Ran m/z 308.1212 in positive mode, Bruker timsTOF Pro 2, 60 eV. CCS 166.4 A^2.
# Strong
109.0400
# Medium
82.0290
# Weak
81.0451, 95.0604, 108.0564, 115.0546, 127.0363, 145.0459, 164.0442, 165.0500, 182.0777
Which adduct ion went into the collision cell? [M+H]+. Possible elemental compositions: C10H13N9O3 (-0.7 ppm), C15H15F2N3O2 (+2.2 ppm), C13H20F2NO3P (-3.1 ppm), C14H20ClF2NO2 (-3.7 ppm); 38 CHNOPSFCl formulas within 10 ppm. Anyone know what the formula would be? C15H15F2N3O2. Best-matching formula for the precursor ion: C15H16F2N3O2+. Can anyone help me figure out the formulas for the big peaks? 164.0442 C7H6N3O2+, 109.0400 C5H5N2O+, 82.0290 C4H4NO+. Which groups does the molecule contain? amide; alcohol; benzene ring; pyrrolidine; pyrazole; aryl fluoride. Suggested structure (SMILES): Cc1[nH]ncc1C(=O)N1CC(O)CC1c1cc(F)ccc1F.
